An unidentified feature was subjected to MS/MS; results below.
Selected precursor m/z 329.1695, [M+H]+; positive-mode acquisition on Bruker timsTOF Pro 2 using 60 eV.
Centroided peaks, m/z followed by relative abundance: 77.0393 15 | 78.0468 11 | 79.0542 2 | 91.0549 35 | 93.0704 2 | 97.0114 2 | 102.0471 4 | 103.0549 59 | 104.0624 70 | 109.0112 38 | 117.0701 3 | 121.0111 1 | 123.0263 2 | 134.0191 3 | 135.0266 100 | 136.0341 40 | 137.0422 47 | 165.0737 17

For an [M+H]+ ion, the uncharged species has mass 329.1695 - 1.0073 = 328.1622 Da.
43 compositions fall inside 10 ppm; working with C19H24N2OS (+3.9 ppm; RDBE 9).
Here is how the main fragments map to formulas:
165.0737 C10H13S+, loss of C9H12N2O
137.0422 C8H9S+, loss of C11H16N2O
136.0341 C8H8S+, loss of C11H17N2O
135.0266 C8H7S+, loss of C11H18N2O
109.0112 C6H5S+, loss of C13H20N2O
104.0624 C8H8+, loss of C11H17N2OS
103.0549 C8H7+, loss of C11H18N2OS
91.0549 C7H7+, loss of C12H18N2OS; benzyl/tropylium
77.0393 C6H5+, loss of C13H20N2OS; phenyl
The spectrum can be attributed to 3-amino-N-{1-[4-(ethylsulfanyl)phenyl]ethyl}-2-phenylpropanamide, C19H24N2OS, c1cc(C(C)NC(=O)C(CN)c2ccccc2)ccc1SCC.
